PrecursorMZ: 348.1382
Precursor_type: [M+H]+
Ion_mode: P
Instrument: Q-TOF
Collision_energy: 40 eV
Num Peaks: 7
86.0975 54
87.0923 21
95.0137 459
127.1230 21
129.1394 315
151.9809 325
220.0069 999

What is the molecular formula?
C17H21N3O3S
Library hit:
N-[3-(4-propylpiperazine-1-carbonyl)thiophen-2-yl]furan-2-carboxamide
Compound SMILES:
CCCN1CCN(C(=O)c2ccsc2NC(=O)c2ccco2)CC1
